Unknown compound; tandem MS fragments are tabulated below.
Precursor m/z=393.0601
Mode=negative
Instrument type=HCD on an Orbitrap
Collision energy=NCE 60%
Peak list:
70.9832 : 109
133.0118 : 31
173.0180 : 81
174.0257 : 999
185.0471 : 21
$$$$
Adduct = [M-H]-
Neutral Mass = 394.0671
Precursor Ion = C18H13N6OS2-
Formula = C18H14N6OS2
Rdbe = 15
Smiles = CSc1nnnn1-c1ccc(C(=O)Nc2nc(-c3ccccc3)cs2)cc1
Name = 4-[5-(methylsulfanyl)-1H-tetrazol-1-yl]-N-(4-phenyl-1,3-thiazol-2-yl)benzamide
